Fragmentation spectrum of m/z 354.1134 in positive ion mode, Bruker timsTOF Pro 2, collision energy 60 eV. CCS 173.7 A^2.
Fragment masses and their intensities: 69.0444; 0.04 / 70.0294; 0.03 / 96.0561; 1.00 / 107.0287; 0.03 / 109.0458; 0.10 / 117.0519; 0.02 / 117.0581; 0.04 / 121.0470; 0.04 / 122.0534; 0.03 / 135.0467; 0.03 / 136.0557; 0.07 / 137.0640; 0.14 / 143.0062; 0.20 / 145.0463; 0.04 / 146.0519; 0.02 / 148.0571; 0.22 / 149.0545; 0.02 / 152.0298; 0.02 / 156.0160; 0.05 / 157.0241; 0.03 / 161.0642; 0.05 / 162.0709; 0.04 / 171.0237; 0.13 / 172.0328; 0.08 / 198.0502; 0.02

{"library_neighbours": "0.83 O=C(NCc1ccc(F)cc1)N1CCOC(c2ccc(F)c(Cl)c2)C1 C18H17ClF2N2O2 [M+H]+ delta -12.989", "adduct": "[M+H]+", "formula": "C15H17ClFN5O2", "precursor_ion": "C15H18ClFN5O2+", "fragments": "148.0571 C9H7FN+; 143.0062 C7H5ClF+; 96.0561 C4H6N3+", "diagnostic_ions": "109.0458 = fluorobenzyl", "groups": "urea, benzene ring, morpholine, aryl fluoride, aryl chloride", "smiles": "Cn1cnc(CNC(=O)N2CCOC(c3ccc(F)c(Cl)c3)C2)n1", "name": "2-(3-chloro-4-fluorophenyl)-N-[(1-methyl-1H-1,2,4-triazol-3-yl)methyl]morpholine-4-carboxamide"}
